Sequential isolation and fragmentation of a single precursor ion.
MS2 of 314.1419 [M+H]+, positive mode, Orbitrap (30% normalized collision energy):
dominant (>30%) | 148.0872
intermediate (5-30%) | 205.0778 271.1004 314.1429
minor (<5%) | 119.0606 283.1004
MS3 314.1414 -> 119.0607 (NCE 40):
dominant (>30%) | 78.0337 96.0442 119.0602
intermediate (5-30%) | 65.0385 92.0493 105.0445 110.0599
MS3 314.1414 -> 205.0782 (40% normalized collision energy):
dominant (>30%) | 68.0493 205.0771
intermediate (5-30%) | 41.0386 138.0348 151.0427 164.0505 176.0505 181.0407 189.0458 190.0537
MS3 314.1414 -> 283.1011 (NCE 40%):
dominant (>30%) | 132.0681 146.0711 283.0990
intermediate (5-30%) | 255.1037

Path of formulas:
C16H17FN5O+ -(C9H10FN3O)-> C7H7N2+
C16H17FN5O+ -(C5H7N3)-> C11H10FN2O+
C16H17FN5O+ -(CH5N)-> C15H12FN4O+
Formula	C16H16FN5O
Smiles	Cc1ccc(N2CC(N(C)c3nc4ccc(F)cc4o3)C2)nn1
Name	6-fluoro-N-methyl-N-[1-(6-methylpyridazin-3-yl)azetidin-3-yl]-1,3-benzoxazol-2-amine
